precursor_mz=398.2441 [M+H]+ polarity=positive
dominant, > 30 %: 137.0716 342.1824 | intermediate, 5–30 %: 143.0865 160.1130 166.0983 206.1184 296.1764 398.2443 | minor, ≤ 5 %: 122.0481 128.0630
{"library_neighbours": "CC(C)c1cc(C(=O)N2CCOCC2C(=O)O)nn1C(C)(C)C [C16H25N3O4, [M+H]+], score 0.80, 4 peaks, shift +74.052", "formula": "C23H31N3O3", "groups": "carboxylic acid; amide; benzene ring; piperidine; pyrazole", "smiles": "CC(C)c1cc(C(=O)N2CCC(C(=O)O)(c3ccccc3)CC2)nn1C(C)(C)C", "name": "1-[1-tert-butyl-5-(propan-2-yl)-1H-pyrazole-3-carbonyl]-4-phenylpiperidine-4-carboxylic acid", "instrument": "Bruker timsTOF Pro 2", "collision_energy": "stepped 20/40/60 eV", "ccs": "205.6"}
